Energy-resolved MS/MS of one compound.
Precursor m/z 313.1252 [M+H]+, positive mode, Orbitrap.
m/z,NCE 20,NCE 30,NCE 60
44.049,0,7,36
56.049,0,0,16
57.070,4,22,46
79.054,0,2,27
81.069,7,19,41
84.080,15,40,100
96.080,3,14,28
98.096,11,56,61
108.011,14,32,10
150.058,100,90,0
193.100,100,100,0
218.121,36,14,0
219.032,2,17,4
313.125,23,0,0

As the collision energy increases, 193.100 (C7H17N2O2S+) gives way to 84.080 (C5H10N+) as the dominant ion.
Write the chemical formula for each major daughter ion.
218.121 C10H20NO2S+, 193.100 C7H17N2O2S+, 150.058 C5H12NO2S+, 108.011 C2H6NO2S+, 98.096 C6H12N+, 96.080 C6H10N+, 84.080 C5H10N+, 81.069 C6H9+
Assigned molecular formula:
C11H24N2O4S2
Best-matching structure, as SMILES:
CCCCS(=O)(=O)N1CCCCC1CNS(C)(=O)=O
